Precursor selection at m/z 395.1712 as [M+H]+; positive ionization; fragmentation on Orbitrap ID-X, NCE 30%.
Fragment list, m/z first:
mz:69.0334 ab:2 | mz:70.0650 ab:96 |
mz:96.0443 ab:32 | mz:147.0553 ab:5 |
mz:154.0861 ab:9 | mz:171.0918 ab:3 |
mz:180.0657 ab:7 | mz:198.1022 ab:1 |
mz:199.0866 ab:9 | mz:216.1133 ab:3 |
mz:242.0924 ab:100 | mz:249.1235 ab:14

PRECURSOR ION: C21H23N4O4+
DIAGNOSTIC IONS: 70.0650 = pyrrolinium (proline/pyrrolidine immonium)
FORMULA: C21H22N4O4
RDBE: 13
GROUPS: methoxy, urea, benzene ring, pyrrolidine
NAME: N-(2,3-dimethoxyphenyl)-3-(quinoxalin-2-yloxy)pyrrolidine-1-carboxamide
SMILES: COc1cccc(NC(=O)N2CCC(Oc3cnc4ccccc4n3)C2)c1OC
